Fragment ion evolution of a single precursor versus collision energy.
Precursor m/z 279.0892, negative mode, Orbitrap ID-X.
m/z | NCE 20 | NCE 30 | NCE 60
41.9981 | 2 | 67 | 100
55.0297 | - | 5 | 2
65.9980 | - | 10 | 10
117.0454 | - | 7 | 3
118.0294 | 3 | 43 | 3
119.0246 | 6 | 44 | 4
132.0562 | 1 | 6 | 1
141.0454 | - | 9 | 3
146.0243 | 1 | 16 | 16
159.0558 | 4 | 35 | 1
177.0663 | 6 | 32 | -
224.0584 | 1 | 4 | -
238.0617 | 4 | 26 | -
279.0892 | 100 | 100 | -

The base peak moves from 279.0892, C15H11N4O2-, at the lowest energy to 41.9981, CNO-, at the highest.
1. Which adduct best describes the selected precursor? [M-H]-
2. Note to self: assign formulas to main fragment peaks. 159.0558 C9H7N2O-, 119.0246 C6H3N2O-, 118.0294 C7H4NO-, 65.9980 C3NO-, 41.9981 CNO-
3. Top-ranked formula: C15H12N4O2
4. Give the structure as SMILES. Cc1noc(-c2ccccc2C(=O)Nc2ccncc2)n1
